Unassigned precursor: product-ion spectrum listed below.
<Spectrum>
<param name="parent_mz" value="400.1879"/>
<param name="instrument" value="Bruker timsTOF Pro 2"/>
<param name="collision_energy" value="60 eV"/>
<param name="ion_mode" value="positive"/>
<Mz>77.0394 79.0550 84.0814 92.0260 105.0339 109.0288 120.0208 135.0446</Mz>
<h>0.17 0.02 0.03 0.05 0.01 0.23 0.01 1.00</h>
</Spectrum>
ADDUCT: [M+H]+
NEUTRAL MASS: 399.1794
PRECURSOR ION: C21H26N3O5+
FRAGMENTS: 135.0446 C8H7O2+, 109.0288 C6H5O2+, 77.0394 C6H5+
DIAGNOSTIC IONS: 135.0446 = methylenedioxybenzyl or methoxybenzoyl, 84.0814 = tetrahydropyridinium (piperidine type), 77.0394 = phenyl
FORMULA: C21H25N3O5
RDBE: 11
GROUPS: amide, methoxy, benzene ring, piperidine, furan
SMILES: COc1ccccc1C(=O)NCC(=O)N1CCC(NC(=O)c2ccoc2C)CC1
NAME: N-(1-{2-[(2-methoxyphenyl)formamido]acetyl}piperidin-4-yl)-2-methylfuran-3-carboxamide
